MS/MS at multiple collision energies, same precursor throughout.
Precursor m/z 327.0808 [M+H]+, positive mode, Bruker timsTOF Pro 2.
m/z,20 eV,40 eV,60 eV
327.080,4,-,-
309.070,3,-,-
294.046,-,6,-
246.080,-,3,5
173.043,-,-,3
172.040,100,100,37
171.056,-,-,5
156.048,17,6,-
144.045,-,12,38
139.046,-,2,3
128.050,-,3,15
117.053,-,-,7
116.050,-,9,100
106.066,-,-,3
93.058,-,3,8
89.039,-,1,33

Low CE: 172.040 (C10H6NO2+) most intense. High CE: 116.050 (C8H6N+) most intense.
Fragments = 172.040 C10H6NO2+; 156.048 C7H10NOS+; 144.045 C9H6NO+; 128.050 C9H6N+; 116.050 C8H6N+
Formula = C17H14N2O3S
Smiles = CS(=O)c1cccc(NC(=O)c2c[nH]c3ccccc3c2=O)c1
